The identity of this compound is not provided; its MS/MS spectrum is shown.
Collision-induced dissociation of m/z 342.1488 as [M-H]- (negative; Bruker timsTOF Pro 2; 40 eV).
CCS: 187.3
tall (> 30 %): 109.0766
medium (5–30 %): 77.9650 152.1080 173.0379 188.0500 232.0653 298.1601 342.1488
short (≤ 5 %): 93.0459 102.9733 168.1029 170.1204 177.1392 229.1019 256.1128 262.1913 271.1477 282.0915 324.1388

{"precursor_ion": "C15H24N3O4S-", "fragments": "298.1601 C14H24N3O2S-, 232.0653 C9H14NO4S-, 188.0500 C6H10N3O2S-, 173.0379 C6H9N2O2S-, 109.0766 C6H9N2-", "neutral_losses": "CO2 (carbon dioxide) to 298.1601", "formula": "C15H25N3O4S", "groups": "carboxylic acid; sulfonamide; piperidine; pyrazole", "smiles": "N1(S(=O)(=O)c2cnn(C(C)C)c2)CCCCC1CCCC(=O)O"}
